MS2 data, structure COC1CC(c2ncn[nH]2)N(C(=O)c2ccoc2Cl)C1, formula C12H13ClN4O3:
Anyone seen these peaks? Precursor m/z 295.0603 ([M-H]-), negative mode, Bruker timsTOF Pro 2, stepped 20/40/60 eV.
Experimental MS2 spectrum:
BEGIN PEAKS
(94.041 16) C4H4N3-
(100.980 18) C4H2ClO-
(106.041 46) C5H4N3-
(118.041 38) C6H4N3-
(133.052 24) C6H5N4-
(150.067 10) C7H8N3O-
(161.047 100) C7H5N4O-
(184.050 6)
(227.058 10) C11H7N4O2-
(259.083 17) C12H11N4O3-
(263.035 69) C11H8ClN4O2-
(295.061 32) C12H12ClN4O3-
END PEAKS
CCS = 165.0
